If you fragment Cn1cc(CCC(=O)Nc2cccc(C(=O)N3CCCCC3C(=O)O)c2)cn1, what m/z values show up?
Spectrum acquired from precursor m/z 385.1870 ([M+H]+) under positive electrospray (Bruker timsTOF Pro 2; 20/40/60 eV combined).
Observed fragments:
msms <- data.frame(mz = c(84.082, 92.050, 95.061, 107.061, 186.103, 200.119, 228.113, 256.109, 274.119, 339.182, 367.177, 385.188),
  ab = c(16, 4, 35, 4, 6, 4, 4, 100, 7, 16, 14, 24))
CCS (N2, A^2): 186.4
